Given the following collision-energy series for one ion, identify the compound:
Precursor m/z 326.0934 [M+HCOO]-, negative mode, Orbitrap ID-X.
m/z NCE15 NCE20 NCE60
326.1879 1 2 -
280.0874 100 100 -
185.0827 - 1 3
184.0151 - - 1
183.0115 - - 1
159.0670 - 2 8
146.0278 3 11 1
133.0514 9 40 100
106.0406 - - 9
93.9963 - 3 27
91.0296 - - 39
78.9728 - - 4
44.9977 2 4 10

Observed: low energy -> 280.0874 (C11H14N5O2S-) base peak; high energy -> 133.0514 (C6H5N4-) base peak.
Exercise: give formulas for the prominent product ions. 280.0874 C11H14N5O2S-; 146.0278 C5H8NO2S-; 133.0514 C6H5N4-; 93.9963 CH4NO2S-
Write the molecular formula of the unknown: C11H15N5O2S
Structure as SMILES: CS(=O)(=O)NC1CC(Nc2ncnc3[nH]ccc23)C1
